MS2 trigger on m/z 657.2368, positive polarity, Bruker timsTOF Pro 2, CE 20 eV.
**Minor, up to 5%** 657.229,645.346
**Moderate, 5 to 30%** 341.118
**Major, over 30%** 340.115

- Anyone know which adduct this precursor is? [2M+Na]+
- Chemical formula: C15H18F3NO3
